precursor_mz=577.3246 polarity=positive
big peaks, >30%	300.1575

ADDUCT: [2M+Na]+
FORMULA: C16H23NO3
INSTRUMENT: Bruker timsTOF Pro 2
COLLISION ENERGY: 20 eV
CCS: 237.5
